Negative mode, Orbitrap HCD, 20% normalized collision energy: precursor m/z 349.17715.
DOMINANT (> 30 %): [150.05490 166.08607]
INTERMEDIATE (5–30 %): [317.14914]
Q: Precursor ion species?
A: [M-H]-
Q: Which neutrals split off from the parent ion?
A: CH4O (methanol) to 317.14914
Q: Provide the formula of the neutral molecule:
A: C18H26N2O5
Q: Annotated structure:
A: COC(=O)C(CC(C)C)NC(=O)CCNC(=O)c1ccc(OC)cc1
